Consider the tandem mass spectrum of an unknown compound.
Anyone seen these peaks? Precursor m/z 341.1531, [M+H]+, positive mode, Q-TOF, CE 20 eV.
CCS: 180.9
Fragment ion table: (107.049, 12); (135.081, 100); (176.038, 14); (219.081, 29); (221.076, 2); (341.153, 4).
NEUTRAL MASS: 340.1457
PRECURSOR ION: C16H25N2O4S+
FORMULA: C16H24N2O4S
SMILES: CCOc1ccc(CN(C)C(=O)NCC2CCS(=O)(=O)C2)cc1
